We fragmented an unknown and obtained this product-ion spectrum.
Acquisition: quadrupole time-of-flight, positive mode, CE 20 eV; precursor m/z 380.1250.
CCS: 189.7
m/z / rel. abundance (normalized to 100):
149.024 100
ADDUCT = [M+H]+
FRAGMENTS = 149.024 C8H5O3+
FORMULA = C20H17N3O5
SMILES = O=C(c1ccc2c(c1)OCO2)N1CCOCC1c1nc(-c2ccccc2)no1
